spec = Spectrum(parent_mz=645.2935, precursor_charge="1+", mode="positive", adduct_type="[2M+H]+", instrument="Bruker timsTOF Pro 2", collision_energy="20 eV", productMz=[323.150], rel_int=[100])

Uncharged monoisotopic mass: 322.1430. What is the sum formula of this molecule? C18H18N4O2.
